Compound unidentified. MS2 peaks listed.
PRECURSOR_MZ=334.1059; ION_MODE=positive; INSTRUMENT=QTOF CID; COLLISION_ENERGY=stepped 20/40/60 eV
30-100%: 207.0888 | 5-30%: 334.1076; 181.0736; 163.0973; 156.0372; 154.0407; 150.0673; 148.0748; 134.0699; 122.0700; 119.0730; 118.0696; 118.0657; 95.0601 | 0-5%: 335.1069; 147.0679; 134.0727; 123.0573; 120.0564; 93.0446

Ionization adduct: [M+H]+. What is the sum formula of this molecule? C15H16ClN5O2. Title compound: 7-{2-[(4-chlorophenyl)amino]ethyl}-1,3-dimethyl-2,3,6,7-tetrahydro-1H-purine-2,6-dione. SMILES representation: Cn1c(=O)c2c(ncn2CCNc2ccc(Cl)cc2)n(C)c1=O.
